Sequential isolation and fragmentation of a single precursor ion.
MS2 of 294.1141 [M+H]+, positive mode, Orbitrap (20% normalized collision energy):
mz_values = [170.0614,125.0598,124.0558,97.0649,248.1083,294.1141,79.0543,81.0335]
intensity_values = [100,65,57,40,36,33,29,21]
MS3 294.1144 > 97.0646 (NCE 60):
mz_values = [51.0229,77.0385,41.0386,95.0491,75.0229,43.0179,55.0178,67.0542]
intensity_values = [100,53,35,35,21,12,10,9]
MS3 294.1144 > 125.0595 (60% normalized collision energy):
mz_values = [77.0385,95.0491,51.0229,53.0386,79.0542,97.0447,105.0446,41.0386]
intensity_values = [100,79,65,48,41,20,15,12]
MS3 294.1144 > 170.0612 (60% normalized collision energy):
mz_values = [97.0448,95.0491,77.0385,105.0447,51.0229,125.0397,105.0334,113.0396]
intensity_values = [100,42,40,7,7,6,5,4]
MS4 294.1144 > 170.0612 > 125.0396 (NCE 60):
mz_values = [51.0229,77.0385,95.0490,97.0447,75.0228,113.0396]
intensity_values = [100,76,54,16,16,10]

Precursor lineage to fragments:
C15H17FNO4+ -(C9H8FNO3)-> C6H9O+
C15H17FNO4+ -(C8H8FNO2)-> C7H9O2+
C15H17FNO4+ -(C7H8O2)-> C8H9FNO2+ -(CH3NO)-> C7H6FO+
1. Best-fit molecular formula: C15H16FNO4
2. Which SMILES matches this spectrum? O=C(NC(C(=O)O)c1ccccc1F)C1CC2CCC1O2
3. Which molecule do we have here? 2-(2-fluorophenyl)-2-({7-oxabicyclo[2.2.1]heptan-2-yl}formamido)acetic acid
